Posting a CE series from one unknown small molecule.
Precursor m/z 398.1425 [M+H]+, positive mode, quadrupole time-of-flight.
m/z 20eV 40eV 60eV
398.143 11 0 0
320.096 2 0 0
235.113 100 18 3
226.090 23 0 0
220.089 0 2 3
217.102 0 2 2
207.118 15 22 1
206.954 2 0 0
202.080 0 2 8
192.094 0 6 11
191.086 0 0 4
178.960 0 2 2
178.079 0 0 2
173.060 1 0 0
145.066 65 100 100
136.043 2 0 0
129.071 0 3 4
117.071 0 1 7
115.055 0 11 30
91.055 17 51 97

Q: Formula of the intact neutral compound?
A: C22H23NO4S
Q: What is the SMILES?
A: Cc1ccc2occ(CC(=O)N(Cc3ccccc3)C3CCS(=O)(=O)C3)c2c1
Q: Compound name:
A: N-benzyl-N-(1,1-dioxo-1lambda6-thiolan-3-yl)-2-(5-methyl-1-benzofuran-3-yl)acetamide
